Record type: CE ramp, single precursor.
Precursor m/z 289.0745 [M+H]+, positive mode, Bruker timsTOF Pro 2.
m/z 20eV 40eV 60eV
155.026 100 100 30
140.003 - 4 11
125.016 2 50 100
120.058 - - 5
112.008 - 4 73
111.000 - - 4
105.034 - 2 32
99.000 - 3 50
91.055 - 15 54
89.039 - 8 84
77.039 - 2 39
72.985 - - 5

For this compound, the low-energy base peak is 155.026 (C8H8ClO+) and the high-energy base peak is 125.016 (C7H6Cl+).
Question: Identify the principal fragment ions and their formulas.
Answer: 155.026 C8H8ClO+; 140.003 C7H5ClO+; 125.016 C7H6Cl+; 112.008 C6H5Cl+; 105.034 C7H5O+; 99.000 C5H4Cl+; 91.055 C7H7+; 89.039 C7H5+
Question: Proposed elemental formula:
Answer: C15H13ClN2O2
Question: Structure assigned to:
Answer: 1-[(2-chloro-5-methoxyphenyl)methyl]-4-methyl-2-oxo-1,2-dihydropyridine-3-carbonitrile
Question: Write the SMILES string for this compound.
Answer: COc1ccc(Cl)c(Cn2ccc(C)c(C#N)c2=O)c1
